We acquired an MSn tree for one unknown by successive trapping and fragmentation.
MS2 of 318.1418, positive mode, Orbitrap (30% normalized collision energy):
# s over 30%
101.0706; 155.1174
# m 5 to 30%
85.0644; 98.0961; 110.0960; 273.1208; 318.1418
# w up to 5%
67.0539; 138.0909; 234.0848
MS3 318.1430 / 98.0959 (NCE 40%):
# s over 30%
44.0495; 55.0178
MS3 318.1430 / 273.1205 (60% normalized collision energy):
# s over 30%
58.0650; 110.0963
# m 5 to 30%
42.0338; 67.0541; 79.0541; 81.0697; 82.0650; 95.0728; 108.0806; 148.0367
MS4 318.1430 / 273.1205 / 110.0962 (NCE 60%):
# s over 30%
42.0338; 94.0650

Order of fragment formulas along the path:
C14H19F3N3O2+, minus C8H7F3N2O2 gives C6H12N+
C14H19F3N3O2+, minus CH3NO gives C13H16F3N2O+, minus C6H4F3NO gives C7H12N+
ADDUCT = [M+H]+
FORMULA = C14H18F3N3O2
SMILES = C(N)(=O)CN1CCCC(COc2ncccc2C(F)(F)F)C1
